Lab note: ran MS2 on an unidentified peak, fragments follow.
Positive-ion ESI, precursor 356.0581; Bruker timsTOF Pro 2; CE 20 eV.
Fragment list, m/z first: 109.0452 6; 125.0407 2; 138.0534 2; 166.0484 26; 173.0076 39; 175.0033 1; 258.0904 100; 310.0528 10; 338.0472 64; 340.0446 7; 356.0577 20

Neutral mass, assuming [M+H]+: 356.0581 - 1.0073 = 355.0508 Da.
Of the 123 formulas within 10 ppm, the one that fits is C13H13F4NO4S (+1.9 ppm, RDBE 6).
How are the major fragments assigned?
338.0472 C13H12F4NO3S+, loss of water (H2O)
310.0528 C12H12F4NO2S+, loss of formic acid (or H2O + CO) (CH2O2)
166.0484 C6H7F3NO+, loss of C7H7FO3S
109.0452 C7H6F+, loss of C6H8F3NO4S; fluorobenzyl
Substructure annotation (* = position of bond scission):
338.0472 *C(=O)C1CN(S(=O)(=O)c2cccc(C)c2F)CC1C(F)(F)F
310.0528 *C1CN(S(=O)(=O)c2cccc(C)c2F)CC1C(F)(F)F
166.0484 *C(=O)C1CN(*)CC1C(F)(F)F
109.0452 *c1cccc(C)c1F
Answer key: (3S,4S)-1-(2-fluoro-3-methylbenzenesulfonyl)-4-(trifluoromethyl)pyrrolidine-3-carboxylic acid (C13H13F4NO4S); SMILES Cc1cccc(S(=O)(=O)N2CC(C(=O)O)C(C(F)(F)F)C2)c1F
